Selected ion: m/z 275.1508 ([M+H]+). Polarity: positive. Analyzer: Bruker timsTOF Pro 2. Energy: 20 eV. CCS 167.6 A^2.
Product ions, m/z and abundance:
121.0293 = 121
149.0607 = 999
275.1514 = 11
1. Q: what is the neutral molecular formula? C14H18N4O2
2. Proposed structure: CCOc1ccc(C(=O)N(C)Cc2ncnn2C)cc1
